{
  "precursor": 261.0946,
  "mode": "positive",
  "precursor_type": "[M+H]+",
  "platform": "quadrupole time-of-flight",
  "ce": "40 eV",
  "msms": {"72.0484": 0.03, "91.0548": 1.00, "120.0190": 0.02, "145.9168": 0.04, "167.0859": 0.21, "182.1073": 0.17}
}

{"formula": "C15H16O2S", "smiles": "c1cccc(CS(=O)(=O)c2ccc(C)cc2C)c1"}
